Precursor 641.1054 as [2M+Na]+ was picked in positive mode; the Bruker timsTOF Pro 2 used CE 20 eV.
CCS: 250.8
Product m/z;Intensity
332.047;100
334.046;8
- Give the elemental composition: C16H11N3O2S
